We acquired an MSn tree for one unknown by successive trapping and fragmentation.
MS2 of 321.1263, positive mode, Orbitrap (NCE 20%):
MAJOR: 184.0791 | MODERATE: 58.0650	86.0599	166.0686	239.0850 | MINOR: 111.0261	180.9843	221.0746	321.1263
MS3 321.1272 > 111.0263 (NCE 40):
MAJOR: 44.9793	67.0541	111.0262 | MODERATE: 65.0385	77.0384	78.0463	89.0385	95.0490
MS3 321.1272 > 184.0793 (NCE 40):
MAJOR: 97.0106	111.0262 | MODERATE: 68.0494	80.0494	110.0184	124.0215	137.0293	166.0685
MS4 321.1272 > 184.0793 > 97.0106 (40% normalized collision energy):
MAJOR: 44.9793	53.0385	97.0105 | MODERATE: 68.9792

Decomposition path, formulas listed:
C16H21N2O3S+ -(C10H14N2O3)-> C6H7S+
C16H21N2O3S+ -(C7H7NO2)-> C9H14NOS+ -(C4H9NO)-> C5H5S+
Adduct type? [M+H]+
Anyone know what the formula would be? C16H20N2O3S
Propose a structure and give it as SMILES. CC1CN(C(=O)NCCc2ccco2)CC(c2ccsc2)O1
